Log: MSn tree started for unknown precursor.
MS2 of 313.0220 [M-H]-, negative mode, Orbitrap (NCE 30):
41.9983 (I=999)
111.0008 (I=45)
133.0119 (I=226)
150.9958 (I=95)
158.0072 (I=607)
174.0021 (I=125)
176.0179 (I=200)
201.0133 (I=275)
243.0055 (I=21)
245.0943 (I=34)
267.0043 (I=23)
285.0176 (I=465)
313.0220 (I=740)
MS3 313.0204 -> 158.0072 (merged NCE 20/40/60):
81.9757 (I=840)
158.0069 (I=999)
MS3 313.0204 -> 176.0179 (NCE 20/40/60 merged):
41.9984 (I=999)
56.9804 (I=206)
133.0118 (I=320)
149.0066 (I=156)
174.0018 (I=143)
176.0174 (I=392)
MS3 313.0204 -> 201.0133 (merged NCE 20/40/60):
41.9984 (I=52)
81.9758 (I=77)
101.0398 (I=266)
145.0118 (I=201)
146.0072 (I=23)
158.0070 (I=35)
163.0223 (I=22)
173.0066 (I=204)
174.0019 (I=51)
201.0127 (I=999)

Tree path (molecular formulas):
C16H10ClN2OS- -(C7H6ClNO)-> C9H4NS-
C16H10ClN2OS- -(C7H4ClN)-> C9H6NOS-
C16H10ClN2OS- -(C6H5Cl)-> C10H5N2OS-
Formula	C16H11ClN2OS
Smiles	O=C(NN=Cc1cccc(Cl)c1)c1csc2ccccc12
